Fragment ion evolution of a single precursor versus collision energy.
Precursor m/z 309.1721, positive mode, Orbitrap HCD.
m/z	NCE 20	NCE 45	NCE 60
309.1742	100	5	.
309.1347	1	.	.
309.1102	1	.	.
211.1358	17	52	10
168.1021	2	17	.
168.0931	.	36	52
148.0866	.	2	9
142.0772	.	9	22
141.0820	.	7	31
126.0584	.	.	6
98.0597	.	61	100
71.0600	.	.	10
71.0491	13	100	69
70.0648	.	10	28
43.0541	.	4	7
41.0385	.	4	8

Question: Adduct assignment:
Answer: [M+H]+
Question: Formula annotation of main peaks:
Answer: 211.1358 C10H16FN4+; 168.1021 C9H14NO2+; 168.0931 C8H11FN3+; 142.0772 C6H9FN3+; 98.0597 C5H8NO+; 71.0491 C4H7O+; 70.0648 C4H8N+
Question: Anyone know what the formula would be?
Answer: C15H21FN4O2
Question: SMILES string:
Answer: CCc1ncnc(N2CCN(C(=O)C3CCCO3)CC2)c1F
